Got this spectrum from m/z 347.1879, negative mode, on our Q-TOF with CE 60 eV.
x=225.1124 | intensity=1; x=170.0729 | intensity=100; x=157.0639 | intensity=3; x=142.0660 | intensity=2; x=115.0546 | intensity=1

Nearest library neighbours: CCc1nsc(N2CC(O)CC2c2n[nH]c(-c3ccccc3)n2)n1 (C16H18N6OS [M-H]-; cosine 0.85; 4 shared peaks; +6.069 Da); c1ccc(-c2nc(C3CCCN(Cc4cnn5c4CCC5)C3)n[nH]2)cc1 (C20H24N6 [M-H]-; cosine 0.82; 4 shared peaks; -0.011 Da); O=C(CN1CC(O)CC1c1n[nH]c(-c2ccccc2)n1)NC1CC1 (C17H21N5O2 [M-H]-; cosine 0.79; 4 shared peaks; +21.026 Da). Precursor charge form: [M-H]-. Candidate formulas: C21H24N4O (+0.5 ppm), C21H32S2 (+1.8 ppm), C20H29ClN2O (-4.8 ppm), C13H28F4N4S (-5.5 ppm), C15H28F4O4 (+8.1 ppm); 35 CHNOPSFCl formulas within 10 ppm. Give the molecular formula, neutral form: C21H24N4O. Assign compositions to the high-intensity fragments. 170.0729 C10H8N3-. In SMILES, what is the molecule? OCc1ccc(CN2CCCC(c3n[nH]c(-c4ccccc4)n3)C2)cc1.
